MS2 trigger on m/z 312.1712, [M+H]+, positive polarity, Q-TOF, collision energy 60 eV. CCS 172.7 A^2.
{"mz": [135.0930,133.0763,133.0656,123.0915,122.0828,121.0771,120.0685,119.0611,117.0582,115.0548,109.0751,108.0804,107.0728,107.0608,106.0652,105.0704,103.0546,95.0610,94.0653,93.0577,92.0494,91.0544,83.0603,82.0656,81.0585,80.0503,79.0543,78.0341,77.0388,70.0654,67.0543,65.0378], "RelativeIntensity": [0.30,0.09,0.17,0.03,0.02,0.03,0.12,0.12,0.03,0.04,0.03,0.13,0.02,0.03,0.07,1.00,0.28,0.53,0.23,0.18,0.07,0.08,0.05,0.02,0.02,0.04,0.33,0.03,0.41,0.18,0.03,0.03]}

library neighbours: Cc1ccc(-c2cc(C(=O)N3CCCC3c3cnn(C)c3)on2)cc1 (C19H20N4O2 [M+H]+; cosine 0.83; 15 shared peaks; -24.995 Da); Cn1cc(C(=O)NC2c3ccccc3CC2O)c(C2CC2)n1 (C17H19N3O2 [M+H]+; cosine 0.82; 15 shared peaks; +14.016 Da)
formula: C18H21N3O2
precursor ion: C18H22N3O2+
fragments: 135.0930 C8H11N2+, 105.0704 C8H9+, 95.0610 C5H7N2+, 79.0543 C6H7+, 77.0388 C6H5+
smiles: Cn1cc(C2CCCN2C(=O)C2COc3ccccc3C2)cn1
